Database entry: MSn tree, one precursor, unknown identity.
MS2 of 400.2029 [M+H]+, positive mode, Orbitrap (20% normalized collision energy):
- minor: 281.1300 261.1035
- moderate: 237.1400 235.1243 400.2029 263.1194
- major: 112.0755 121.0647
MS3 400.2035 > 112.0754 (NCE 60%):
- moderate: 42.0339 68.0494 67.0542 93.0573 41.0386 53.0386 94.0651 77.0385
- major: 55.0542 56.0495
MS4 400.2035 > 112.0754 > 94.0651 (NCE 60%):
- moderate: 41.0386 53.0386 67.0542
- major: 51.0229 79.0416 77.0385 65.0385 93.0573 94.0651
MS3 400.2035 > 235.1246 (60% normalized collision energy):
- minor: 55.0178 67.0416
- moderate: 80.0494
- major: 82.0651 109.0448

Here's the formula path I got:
C22H27FN3O3+ -(C16H17FN2O2)-> C6H10NO+ -(H2O)-> C6H8N+
C22H27FN3O3+ -(C9H11NO2)-> C13H16FN2O+
- What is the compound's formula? C22H26FN3O3
- Output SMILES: COc1cccc(CNC(=O)N2CCC(C(=O)NCc3ccc(F)cc3)CC2)c1
